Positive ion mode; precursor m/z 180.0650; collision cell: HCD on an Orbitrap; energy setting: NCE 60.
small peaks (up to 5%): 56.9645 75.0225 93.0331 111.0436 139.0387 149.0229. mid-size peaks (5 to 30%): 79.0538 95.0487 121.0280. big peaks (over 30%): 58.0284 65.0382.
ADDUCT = [M+H]+
FORMULA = C9H9NO3
SMILES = C(=O)(NC)c1cccc(C(=O)O)c1
NAME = 3-(methylcarbamoyl)benzoic Acid
